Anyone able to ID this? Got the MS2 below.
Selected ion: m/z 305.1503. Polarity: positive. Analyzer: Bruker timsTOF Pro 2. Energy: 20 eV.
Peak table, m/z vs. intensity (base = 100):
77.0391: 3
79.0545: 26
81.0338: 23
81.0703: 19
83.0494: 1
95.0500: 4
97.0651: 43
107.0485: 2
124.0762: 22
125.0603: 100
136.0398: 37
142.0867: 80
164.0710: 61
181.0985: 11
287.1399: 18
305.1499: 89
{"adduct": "[M+H]+", "formula": "C16H20N2O4", "smiles": "CCC(NC(=O)C1CC2CCC1O2)c1cccc([N+](=O)[O-])c1"}
